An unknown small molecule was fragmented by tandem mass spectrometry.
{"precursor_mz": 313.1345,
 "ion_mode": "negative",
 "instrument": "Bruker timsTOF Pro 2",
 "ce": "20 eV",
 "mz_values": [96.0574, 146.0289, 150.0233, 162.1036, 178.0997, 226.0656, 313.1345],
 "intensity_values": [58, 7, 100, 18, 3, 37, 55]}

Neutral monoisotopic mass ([M-H]-): 313.1345 + 1.0073 = 314.1418 Da
Formula: C13H22N4O3S, +1.6 ppm, RDBE 5 (one of 41 candidates at 10 ppm).
Top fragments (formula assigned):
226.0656 C9H12N3O2S-, loss of morpholine (C4H9NO)
162.1036 C9H12N3-, loss of C4H9NO3S
150.0233 C4H8NO3S-, loss of C9H13N3
146.0289 C5H8NO2S-, loss of C8H13N3O
96.0574 C4H6N3-, loss of C9H15NO3S
So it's O=S(=O)(C1CCCN(Cc2ncc[nH]2)C1)N1CCOCC1, which fits C13H22N4O3S.
